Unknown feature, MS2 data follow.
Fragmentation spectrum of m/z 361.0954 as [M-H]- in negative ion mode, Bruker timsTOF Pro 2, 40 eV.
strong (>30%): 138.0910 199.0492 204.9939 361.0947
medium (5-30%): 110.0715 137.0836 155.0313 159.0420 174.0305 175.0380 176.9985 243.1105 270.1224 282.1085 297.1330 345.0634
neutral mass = 362.1024
precursor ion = C14H16F3N4O2S-
fragments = 345.0634 C13H12F3N4O2S-, 204.9939 C8H4F3OS-, 159.0420 C8H6F3-
formula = C14H17F3N4O2S
groups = aniline nitrogen, sulfonamide, benzene ring, trifluoromethyl
name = 2-methyl-N-[1-methyl-3-(propan-2-yl)-1H-1,2,4-triazol-5-yl]-4-(trifluoromethyl)benzene-1-sulfonamide
smiles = FC(F)(F)c1ccc(S(=O)(=O)Nc2nc(C(C)C)nn2C)c(C)c1
